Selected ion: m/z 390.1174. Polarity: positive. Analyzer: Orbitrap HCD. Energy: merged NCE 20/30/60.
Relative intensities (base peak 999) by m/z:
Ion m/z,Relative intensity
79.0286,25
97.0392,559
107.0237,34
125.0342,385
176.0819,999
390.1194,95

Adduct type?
[M+H]+
Neutral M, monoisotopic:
389.1100
Q: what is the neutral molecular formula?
C18H14F3N5O2
Rings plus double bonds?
13
Connectivity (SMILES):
O=C(c1cnccn1)N1CCCC1c1nc(-c2cccc(C(F)(F)F)c2)no1
Give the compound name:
2-(2-{3-[3-(TRIFLUOROMETHYL)PHENYL]-1,2,4-OXADIAZOL-5-YL}PYRROLIDINE-1-CARBONYL)PYRAZINE
